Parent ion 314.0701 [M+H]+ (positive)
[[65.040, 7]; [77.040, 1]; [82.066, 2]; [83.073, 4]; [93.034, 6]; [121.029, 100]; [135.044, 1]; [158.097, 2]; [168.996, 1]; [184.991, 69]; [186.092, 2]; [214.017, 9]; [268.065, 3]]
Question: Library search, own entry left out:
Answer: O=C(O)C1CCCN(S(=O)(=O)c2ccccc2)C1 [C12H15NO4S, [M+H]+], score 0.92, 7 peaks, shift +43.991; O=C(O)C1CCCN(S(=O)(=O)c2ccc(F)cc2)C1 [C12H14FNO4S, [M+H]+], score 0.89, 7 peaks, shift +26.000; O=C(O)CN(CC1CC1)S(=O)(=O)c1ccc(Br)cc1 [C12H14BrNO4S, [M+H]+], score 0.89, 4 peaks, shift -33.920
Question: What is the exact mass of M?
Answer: 313.0620
Question: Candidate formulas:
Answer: C15H17Cl2NO2 (-2.6 ppm), C13H15NO6S (+2.6 ppm), C16H12ClN3O2 (+3.3 ppm); 62 CHNOPSFCl formulas within 10 ppm
Question: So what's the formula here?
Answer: C13H15NO6S
Question: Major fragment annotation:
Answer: 214.017 C8H8NO4S+, 184.991 C7H5O4S+, 121.029 C7H5O2+, 93.034 C6H5O+, 65.040 C5H5+
Question: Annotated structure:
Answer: O=C(O)C1CCCN(S(=O)(=O)c2cccc3c2OCO3)C1
Question: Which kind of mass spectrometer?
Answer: Bruker timsTOF Pro 2
Question: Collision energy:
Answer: 40 eV
Question: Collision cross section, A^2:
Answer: 160.6
